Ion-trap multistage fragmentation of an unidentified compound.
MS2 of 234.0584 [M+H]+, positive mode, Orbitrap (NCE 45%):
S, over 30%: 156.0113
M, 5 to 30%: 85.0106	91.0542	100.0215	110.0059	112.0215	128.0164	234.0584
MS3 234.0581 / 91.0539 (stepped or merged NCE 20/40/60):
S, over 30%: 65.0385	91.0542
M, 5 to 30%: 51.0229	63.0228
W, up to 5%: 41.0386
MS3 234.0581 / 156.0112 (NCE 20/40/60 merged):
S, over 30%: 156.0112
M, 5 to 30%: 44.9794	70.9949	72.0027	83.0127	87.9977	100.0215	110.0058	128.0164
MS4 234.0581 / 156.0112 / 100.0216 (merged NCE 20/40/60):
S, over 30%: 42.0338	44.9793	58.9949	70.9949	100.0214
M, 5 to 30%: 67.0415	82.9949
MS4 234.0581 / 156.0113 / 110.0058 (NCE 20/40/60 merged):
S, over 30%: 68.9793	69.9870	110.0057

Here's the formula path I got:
C12H12NO2S+, minus C5H5NO2S gives C7H7+
C12H12NO2S+, minus C6H6 gives C6H6NO2S+, minus C2O2 gives C4H6NS+
C12H12NO2S+, minus C6H6 gives C6H6NO2S+, minus CH2O2 gives C5H4NS+
Formula	C12H11NO2S
Smiles	Cc1nc(Cc2ccccc2)sc1C(=O)O
